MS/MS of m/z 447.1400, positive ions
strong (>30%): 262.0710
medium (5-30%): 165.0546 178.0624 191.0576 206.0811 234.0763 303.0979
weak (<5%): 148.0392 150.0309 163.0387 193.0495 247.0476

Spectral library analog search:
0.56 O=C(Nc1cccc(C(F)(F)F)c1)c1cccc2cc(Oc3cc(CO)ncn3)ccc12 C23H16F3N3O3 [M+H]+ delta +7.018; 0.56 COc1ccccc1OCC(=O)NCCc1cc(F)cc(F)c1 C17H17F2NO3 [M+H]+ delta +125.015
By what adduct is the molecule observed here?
[M+H]+
What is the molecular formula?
C21H22N2O9
Fragment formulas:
262.0710 C13H12NO5+; 206.0811 C11H12NO3+; 178.0624 C10H10O3+
m/z 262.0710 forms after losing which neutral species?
C8H11NO4
Which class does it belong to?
Coumarins and derivatives
Structural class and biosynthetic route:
Shikimates and Phenylpropanoids; Coumarins
Which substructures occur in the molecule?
amide, alcohol, methoxy, benzene ring
Connectivity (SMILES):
COc1ccc2cc(N(C)C(=O)C3=NOC4C(O)C=CC(O)C4(O)C3)c(=O)oc2c1OC
Any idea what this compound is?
trichodermamide C
Which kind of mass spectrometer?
Orbitrap ID-X
Energy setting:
NCE 15/20/60 merged
